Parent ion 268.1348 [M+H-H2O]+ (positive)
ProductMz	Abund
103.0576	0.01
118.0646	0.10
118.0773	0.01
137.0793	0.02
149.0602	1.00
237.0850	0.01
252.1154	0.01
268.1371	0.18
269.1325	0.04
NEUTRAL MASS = 285.1365
FORMULA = C17H19NO3
FRAGMENTS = 149.0602 C9H9O2+; 118.0646 C8H8N+
RDBE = 9
GROUPS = alcohol, secondary amine, benzene ring
SMILES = OCc1ccccc1CNCc1cccc2c1OCCO2
NAME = [2-({[(2,3-dihydro-1,4-benzodioxin-5-yl)methyl]amino}methyl)phenyl]methanol
INSTRUMENT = Bruker timsTOF Pro 2
COLLISION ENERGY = 20 eV
CCS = 160.6
